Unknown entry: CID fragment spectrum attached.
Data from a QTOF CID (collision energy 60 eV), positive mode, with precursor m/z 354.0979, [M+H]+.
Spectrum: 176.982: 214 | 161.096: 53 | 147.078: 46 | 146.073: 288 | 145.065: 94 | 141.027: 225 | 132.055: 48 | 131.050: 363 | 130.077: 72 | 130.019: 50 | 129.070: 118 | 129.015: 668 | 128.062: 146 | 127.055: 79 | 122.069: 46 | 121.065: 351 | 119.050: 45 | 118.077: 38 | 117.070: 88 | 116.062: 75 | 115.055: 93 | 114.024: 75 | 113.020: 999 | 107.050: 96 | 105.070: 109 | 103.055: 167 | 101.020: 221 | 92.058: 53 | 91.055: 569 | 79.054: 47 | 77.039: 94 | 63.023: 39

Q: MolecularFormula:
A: C17H17F2NO3S
Q: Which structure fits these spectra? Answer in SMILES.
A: COc1ccccc1C1CCN(S(=O)(=O)c2c(F)cccc2F)C1
Q: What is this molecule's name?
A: 1-(2,6-difluorobenzenesulfonyl)-3-(2-methoxyphenyl)pyrrolidine
